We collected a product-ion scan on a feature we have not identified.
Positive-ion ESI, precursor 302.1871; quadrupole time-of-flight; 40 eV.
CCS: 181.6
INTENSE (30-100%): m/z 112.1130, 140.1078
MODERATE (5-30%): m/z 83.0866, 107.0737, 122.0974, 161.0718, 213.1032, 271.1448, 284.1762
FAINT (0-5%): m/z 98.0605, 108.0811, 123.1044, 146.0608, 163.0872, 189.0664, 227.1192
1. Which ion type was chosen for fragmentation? [M+H]+
2. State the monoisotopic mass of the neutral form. 301.1790
3. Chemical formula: C17H23N3O2
4. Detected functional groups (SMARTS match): amide, lactam, tertiary amine, benzene ring, piperidine
5. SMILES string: CC1CC(C(=O)Nc2ccc3c(c2)NC(=O)CC3)CCN1C
